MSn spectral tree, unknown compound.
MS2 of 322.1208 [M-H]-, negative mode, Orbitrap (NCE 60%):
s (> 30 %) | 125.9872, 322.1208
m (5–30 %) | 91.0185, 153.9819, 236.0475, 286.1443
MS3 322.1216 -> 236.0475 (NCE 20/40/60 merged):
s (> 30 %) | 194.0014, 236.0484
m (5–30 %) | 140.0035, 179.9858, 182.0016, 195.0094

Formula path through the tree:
C17H21ClNO3- -(C5H10O)-> C12H11ClNO2-
1. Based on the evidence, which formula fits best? C17H22ClNO3
2. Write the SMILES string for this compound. O=C(c1ccc(O)c(Cl)c1)N1CCC(C2CCOCC2)CC1
